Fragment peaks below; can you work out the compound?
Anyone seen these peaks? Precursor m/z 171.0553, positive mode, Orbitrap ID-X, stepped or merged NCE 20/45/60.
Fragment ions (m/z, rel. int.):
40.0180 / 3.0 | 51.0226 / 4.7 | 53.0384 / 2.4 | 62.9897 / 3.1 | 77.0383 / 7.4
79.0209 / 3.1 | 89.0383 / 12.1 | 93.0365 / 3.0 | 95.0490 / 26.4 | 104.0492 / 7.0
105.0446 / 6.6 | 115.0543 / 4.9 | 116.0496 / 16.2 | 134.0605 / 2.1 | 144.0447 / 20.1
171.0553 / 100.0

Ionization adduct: [M+H-H2O]+. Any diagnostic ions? 77.0383 = phenyl. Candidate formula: C10H8N2O2. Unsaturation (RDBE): 8. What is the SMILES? OC(=O)c1cn[nH]c1-c1ccccc1.
